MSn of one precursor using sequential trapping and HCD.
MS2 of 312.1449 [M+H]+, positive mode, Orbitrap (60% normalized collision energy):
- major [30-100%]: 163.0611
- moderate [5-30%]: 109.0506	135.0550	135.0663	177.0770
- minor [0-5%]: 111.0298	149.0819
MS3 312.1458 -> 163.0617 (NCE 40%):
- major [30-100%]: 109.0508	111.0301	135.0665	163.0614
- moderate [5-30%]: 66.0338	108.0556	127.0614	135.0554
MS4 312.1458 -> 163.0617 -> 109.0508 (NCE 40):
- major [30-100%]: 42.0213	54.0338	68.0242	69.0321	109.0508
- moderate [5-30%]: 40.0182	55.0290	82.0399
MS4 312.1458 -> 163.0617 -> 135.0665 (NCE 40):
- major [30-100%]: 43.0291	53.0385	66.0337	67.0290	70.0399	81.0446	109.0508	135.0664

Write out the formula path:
C16H18N5O2+ -(C9H11NO)-> C7H7N4O+ -(C3H2O)-> C4H5N4+
C16H18N5O2+ -(C9H11NO)-> C7H7N4O+ -(CO)-> C6H7N4+
Q: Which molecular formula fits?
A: C16H17N5O2
Q: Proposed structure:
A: Cc1ccc(NC(=O)CCc2c(C)nc3nc[nH]n3c2=O)cc1
